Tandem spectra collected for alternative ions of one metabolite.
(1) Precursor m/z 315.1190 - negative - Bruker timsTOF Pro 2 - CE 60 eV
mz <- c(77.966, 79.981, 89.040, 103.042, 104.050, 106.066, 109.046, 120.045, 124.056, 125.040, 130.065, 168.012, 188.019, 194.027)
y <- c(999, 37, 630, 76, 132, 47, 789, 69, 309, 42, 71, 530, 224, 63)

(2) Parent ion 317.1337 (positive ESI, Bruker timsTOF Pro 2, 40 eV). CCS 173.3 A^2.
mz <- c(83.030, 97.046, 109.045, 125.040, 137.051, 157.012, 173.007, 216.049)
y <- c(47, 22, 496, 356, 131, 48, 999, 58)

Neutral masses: 316.1263 from 315.1190 as [M-H]-; 316.1264 from 317.1337 as [M+H]+.
Question: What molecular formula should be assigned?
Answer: C14H21FN2O3S
Question: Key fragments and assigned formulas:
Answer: from the [M-H]- precursor, 188.019 C7H7FNO2S-; 168.012 C7H6NO2S-; 109.046 C7H6F-; 89.040 C7H5-; 77.966 NO2S-
Question: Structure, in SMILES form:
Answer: CCC(C)NC(=O)C(C)NS(=O)(=O)c1ccc(C)cc1F
